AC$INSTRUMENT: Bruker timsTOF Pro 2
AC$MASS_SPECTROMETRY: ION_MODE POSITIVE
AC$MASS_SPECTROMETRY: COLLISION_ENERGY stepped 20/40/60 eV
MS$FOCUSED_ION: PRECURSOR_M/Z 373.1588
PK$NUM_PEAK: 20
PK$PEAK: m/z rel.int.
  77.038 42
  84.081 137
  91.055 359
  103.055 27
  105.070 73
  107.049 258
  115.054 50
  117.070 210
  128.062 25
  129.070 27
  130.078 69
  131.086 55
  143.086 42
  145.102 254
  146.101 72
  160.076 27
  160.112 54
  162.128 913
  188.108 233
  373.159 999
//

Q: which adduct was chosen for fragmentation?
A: [M+H]+
Q: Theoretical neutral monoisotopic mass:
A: 372.1508
Q: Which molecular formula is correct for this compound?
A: C20H24N2O3S
Q: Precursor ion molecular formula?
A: C20H25N2O3S+
Q: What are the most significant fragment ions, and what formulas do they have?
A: 188.108 C12H14NO+, 162.128 C11H16N+, 145.102 C11H13+, 130.078 C10H10+, 117.070 C9H9+, 105.070 C8H9+, 91.055 C7H7+, 84.081 C5H10N+
Q: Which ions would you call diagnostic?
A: 91.055 = benzyl/tropylium, 84.081 = tetrahydropyridinium (piperidine type)
Q: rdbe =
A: 10
Q: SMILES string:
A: CS(=O)(=O)c1ccc(CNC(=O)N2CCC(c3ccccc3)CC2)cc1
Q: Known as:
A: N-[(4-methanesulfonylphenyl)methyl]-4-phenylpiperidine-1-carboxamide
